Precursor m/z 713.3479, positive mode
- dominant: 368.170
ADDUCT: [2M+Na]+
FORMULA: C17H23N5O3
FRAGMENTS: 368.170 C17H23N5NaO3+
INSTRUMENT: Bruker timsTOF Pro 2
COLLISION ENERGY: stepped 20/40/60 eV
CCS: 272.2
